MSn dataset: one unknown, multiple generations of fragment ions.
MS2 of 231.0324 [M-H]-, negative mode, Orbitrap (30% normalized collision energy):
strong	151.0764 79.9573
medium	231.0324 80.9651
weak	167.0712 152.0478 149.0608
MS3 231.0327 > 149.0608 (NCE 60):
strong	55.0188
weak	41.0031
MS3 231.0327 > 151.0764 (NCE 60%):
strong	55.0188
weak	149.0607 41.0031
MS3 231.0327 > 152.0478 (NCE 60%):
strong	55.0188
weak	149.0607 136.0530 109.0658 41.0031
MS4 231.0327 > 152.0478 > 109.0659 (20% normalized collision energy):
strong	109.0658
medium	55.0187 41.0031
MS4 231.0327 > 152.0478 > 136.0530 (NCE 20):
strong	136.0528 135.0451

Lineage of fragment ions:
C9H11O5S- -(H2O3S)-> C9H9O2-
C9H11O5S- -(O3S)-> C9H11O2-
Formula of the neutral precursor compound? C9H12O5S. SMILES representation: Cc1cc(OS(=O)(=O)O)c(C)c(O)c1C.
